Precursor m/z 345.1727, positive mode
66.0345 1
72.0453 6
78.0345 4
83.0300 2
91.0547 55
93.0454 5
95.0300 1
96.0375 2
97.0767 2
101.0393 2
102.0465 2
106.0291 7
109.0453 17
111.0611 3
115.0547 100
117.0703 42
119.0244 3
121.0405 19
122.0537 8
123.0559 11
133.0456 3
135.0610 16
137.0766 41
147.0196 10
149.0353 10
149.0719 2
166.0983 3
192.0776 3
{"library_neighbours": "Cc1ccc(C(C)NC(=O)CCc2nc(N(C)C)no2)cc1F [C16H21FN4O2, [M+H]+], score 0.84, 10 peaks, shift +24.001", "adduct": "[M+H]+", "formula": "C18H21FN4O2", "groups": "amide, urea, benzene ring, pyridine, aryl fluoride", "smiles": "Cc1cc(F)ccc1C(C)NC(=O)Nc1ccc(C(=O)N(C)C)cn1", "instrument": "Bruker timsTOF Pro 2", "collision_energy": "60 eV", "ccs": "187.0"}
